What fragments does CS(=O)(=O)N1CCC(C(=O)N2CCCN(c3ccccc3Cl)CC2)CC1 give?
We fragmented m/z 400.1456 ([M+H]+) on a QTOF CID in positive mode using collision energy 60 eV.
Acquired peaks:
mz	relative abundance
82.066	0.14
83.074	0.08
84.082	1.00
108.012	0.27
112.077	0.04
118.066	0.05
119.074	0.05
130.066	0.04
140.027	0.25
152.027	0.03
154.042	0.34
162.059	0.37
168.058	0.14
183.069	0.07
211.100	0.05
Collision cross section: 181.3
